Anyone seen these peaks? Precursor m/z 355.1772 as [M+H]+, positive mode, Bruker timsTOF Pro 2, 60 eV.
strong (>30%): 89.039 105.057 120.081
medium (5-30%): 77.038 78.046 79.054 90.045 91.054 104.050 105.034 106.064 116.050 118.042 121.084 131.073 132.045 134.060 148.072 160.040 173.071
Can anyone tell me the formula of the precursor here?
C19H23N4O3+
Which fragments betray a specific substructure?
105.034 = benzoyl; 91.054 = benzyl/tropylium; 77.038 = phenyl
Q: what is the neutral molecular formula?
C19H22N4O3
How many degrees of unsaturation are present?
11
Top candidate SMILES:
c1cc(CNC(=O)NCc2ccc(C(=O)NC)cc2)ccc1C(=O)NC
